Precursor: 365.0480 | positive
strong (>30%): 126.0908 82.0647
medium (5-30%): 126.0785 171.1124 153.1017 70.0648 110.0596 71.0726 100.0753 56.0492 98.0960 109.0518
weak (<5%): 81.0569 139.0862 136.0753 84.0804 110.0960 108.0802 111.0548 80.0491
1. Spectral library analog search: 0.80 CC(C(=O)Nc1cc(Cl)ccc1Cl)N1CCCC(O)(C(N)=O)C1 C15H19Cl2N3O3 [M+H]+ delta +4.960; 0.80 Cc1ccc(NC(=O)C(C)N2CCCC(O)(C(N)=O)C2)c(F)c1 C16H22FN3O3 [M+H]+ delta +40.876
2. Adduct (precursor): [M+H]+
3. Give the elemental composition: C14H18Cl2N2O3S
4. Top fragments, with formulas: 171.1124 C8H15N2O2+; 153.1017 C8H13N2O+; 126.0908 C7H12NO+; 126.0785 C6H10N2O+; 82.0647 C5H8N+
5. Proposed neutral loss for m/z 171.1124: C6H4Cl2OS
6. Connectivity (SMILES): c1cc(Cl)c([S+]([O-])CCN2CCCC(O)(C(N)=O)C2)cc1Cl
7. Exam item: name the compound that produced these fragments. 1-[2-(2,5-dichlorobenzenesulfinyl)ethyl]-3-hydroxypiperidine-3-carboxamide
8. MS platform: Orbitrap ID-X
9. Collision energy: NCE 60%
